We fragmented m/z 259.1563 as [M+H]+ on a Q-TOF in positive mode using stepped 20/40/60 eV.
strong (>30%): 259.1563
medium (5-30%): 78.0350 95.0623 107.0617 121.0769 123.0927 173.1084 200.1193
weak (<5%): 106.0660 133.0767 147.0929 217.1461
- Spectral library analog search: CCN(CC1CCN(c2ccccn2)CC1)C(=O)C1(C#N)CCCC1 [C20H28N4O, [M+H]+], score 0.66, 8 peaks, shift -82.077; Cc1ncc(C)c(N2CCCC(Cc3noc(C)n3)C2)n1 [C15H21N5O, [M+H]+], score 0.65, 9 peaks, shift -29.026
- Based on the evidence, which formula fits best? C14H18N4O
- Interpret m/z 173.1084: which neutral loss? C3H6N2O
- Any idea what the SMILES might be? Cc1nc(CC2CCCN(c3ccccn3)C2)no1
